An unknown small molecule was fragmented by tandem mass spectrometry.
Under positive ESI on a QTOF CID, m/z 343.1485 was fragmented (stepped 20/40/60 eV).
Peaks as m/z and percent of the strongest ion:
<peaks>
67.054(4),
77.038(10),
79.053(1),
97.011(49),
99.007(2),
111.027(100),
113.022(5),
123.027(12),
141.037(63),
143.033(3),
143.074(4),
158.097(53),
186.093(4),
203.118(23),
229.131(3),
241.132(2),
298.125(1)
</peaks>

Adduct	[M+H]+
Formula	C19H22N2O2S
Smiles	CCc1cccc2c(CC(=O)NC(CCO)c3cccs3)c[nH]c12
